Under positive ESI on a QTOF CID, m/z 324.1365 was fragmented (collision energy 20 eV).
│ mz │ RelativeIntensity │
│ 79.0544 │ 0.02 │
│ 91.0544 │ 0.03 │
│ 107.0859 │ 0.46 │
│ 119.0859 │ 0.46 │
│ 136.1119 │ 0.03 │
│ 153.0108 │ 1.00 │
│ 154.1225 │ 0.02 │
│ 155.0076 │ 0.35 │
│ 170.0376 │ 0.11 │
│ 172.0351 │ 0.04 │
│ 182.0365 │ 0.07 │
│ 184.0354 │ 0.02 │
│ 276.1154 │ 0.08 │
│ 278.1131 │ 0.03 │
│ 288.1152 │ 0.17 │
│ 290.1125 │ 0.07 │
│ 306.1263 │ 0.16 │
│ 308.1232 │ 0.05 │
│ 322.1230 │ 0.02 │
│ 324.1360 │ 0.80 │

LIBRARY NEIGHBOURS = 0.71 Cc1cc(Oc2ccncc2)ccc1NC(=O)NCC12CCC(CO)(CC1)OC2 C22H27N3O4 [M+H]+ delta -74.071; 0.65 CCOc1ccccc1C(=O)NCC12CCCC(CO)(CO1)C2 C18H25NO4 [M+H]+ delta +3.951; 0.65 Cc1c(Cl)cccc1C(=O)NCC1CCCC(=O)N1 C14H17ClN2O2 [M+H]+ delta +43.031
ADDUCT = [M+H]+
FORMULA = C17H22ClNO3
PRECURSOR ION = C17H23ClNO3+
FRAGMENTS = 153.0108 C8H6ClO+, 119.0859 C9H11+, 107.0859 C8H11+
RDBE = 7
SMILES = Cc1cc(Cl)ccc1C(=O)NCC12CCC(CO)(CC1)OC2
